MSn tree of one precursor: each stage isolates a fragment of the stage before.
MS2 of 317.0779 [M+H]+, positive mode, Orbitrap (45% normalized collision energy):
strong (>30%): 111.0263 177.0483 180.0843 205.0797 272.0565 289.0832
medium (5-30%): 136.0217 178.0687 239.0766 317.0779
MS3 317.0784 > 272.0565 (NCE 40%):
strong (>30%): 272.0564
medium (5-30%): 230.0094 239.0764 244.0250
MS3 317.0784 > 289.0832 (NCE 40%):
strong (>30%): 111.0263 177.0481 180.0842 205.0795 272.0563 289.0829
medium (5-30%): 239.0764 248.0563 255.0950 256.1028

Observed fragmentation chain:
C16H17N2OS2+ -(CH3NO)-> C15H14NS2+
C16H17N2OS2+ -(CO)-> C15H17N2S2+
Formula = C16H16N2OS2
Smiles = CC1N=C(c2cccs2)c2c(sc3c2CCCC3)NC1=O
